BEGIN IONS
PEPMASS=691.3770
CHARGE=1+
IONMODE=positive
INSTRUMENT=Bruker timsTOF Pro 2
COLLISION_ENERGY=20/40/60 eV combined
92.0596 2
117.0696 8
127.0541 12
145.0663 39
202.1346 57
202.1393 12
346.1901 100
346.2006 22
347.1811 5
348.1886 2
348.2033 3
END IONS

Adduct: [2M+H]+
Neutral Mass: 345.1841
Formula: C22H23N3O
Fragments: 346.1901 C22H24N3O+; 202.1346 C12H16N3+; 145.0663 C10H9O+
Smiles: N1(C(=O)C2CC2c2ccccc2)CCCN(c2ccccc2C#N)CC1
